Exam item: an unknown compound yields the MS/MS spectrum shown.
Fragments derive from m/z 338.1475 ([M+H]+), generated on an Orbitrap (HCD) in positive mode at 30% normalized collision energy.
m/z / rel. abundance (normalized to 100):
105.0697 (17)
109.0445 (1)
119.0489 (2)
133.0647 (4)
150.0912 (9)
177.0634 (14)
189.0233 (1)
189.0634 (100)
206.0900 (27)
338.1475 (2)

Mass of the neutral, [M+H]+ basis: 338.1475 - 1.0073 = 337.1402 Da
Formula: C17H18F3N3O, +0.1 ppm, RDBE 9 (one of 23 candidates at 5 ppm).
The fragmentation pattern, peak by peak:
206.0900 C8H11F3N3+, loss of C9H8O
189.0634 C8H8F3N2+, loss of C9H11NO
177.0634 C7H8F3N2+, loss of C10H11NO
150.0912 C9H12NO+, loss of C8H7F3N2
105.0697 C8H9+, loss of C9H10F3N3O
Substructures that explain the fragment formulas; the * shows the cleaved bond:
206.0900 *NCCc1nc(C)cc(C(F)(F)F)n1
189.0634 *CCc1nc(C)cc(C(F)(F)F)n1
177.0634 *Cc1nc(C)cc(C(F)(F)F)n1
150.0912 *NC(=O)CCc1ccccc1
Candidate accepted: c1(CCNC(=O)CCc2ccccc2)nc(C)cc(C(F)(F)F)n1, C17H18F3N3O.
